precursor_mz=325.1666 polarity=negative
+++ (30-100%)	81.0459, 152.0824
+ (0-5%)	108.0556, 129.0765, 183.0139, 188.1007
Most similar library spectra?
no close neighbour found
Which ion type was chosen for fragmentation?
[M-H]-
Which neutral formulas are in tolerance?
C18H22N4O2 (-1.2 ppm), C13H23ClN8 (+1.4 ppm), C10H24ClFN8O (-2.1 ppm), C13H25F3N4S (-4.1 ppm), C11H27N4O5P (+6.0 ppm); 31 CHNOPSFCl formulas within 10 ppm
What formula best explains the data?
C18H22N4O2
Formula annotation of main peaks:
152.0824 C7H10N3O-, 81.0459 C4H5N2-
Proposed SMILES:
C1(CC(=O)NCc2cncn2C)c2ccccc2CCN1C(C)=O
Instrument:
Bruker timsTOF Pro 2
Which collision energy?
40 eV
CCS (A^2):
181.2
